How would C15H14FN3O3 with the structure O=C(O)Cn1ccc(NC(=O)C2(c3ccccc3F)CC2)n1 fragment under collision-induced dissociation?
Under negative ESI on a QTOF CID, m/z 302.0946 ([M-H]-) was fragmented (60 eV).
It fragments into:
75.024;3 [C6H3-] 95.031;11 [C6H4F-] 115.055;52 [C9H7-] 116.051;23 129.057;22 130.066;87 [C9H8N-] 131.038;6 132.044;5 [C8H6NO-] 140.049;3 [C10H6N-] 157.052;18 [C10H7NO-] 158.061;100 [C10H8NO-] 194.060;3
CCS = 169.2
